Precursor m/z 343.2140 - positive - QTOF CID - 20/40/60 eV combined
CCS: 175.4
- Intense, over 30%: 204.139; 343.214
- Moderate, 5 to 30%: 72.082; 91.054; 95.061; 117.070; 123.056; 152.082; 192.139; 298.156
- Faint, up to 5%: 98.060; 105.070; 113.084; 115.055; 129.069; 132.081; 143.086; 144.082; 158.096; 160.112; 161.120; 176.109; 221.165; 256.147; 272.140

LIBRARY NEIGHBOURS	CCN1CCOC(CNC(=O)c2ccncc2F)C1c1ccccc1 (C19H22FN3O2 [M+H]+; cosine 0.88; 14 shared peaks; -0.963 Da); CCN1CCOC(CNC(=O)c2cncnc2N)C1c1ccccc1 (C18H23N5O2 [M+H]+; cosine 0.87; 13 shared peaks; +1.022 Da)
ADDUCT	[M+H]+
CANDIDATE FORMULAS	C17H31N2O3P (-1.5 ppm), C19H26N4O2 (+3.4 ppm), C15H32ClFN2O3 (-5.3 ppm), C14H26F4N4O (+7.2 ppm); 32 CHNOPSFCl formulas within 10 ppm
FORMULA	C19H26N4O2
SMILES	CCN1CCOC(CNC(=O)Cc2ccnn2C)C1c1ccccc1
